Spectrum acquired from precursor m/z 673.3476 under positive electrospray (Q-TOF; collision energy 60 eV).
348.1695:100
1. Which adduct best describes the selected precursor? [2M+Na]+
2. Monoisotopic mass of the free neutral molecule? 325.1790
3. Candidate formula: C19H23N3O2
